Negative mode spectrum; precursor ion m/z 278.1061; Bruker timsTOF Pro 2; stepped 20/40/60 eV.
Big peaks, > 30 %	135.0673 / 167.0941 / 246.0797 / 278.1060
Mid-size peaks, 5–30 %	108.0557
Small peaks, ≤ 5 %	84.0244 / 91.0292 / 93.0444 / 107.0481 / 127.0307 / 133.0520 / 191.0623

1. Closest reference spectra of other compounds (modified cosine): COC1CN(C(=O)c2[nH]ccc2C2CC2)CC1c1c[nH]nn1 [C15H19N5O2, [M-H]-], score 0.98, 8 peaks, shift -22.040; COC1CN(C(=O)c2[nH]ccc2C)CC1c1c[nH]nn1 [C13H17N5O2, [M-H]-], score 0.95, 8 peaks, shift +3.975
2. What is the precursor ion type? [M-H]-
3. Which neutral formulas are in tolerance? C12H14FN5O2 (+0.8 ppm), C7H14F5N5O (+5.5 ppm), C6H16F3N5O4 (-7.4 ppm), C12H23ClNO2P (-7.6 ppm); 21 CHNOPSFCl formulas within 10 ppm
4. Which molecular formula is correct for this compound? C12H14FN5O2
5. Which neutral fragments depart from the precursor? CH4O (methanol) to 246.0797
6. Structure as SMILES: [nH]1cc(F)cc1C(=O)N1CC(OC)C(c2c[nH]nn2)C1
